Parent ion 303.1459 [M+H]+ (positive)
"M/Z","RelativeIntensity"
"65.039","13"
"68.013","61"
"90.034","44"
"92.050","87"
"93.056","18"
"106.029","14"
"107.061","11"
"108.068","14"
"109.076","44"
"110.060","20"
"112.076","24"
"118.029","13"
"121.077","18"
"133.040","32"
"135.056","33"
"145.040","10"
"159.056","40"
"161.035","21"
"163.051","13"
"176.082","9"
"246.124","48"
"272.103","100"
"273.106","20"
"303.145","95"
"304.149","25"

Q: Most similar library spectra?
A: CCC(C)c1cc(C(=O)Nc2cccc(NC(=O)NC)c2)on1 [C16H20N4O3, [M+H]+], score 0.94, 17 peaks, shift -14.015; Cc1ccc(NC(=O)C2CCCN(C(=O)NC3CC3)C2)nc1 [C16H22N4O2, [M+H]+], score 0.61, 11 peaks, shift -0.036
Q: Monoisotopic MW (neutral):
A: 302.1379
Q: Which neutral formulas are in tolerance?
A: C15H18N4O3 (+2.4 ppm), C13H23N2O4P (-3.0 ppm), C10H24FN2O5P (-6.8 ppm); 32 CHNOPSFCl formulas within 10 ppm
Q: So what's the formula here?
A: C15H18N4O3
Q: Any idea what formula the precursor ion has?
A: C15H19N4O3+
Q: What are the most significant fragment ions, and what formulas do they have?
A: 272.103 C14H14N3O3+; 246.124 C13H16N3O2+; 159.056 C9H7N2O+; 135.056 C7H7N2O+; 109.076 C6H9N2+; 92.050 C6H6N+; 90.034 C6H4N+; 68.013 C3H2NO+
Q: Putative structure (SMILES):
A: CNC(=O)Nc1cccc(NC(=O)c2cc(C(C)C)no2)c1
Q: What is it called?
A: N-{3-[(methylcarbamoyl)amino]phenyl}-3-(propan-2-yl)-1,2-oxazole-5-carboxamide
Q: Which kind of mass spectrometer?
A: Bruker timsTOF Pro 2
Q: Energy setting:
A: 20/40/60 eV combined
Q: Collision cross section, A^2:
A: 181.0
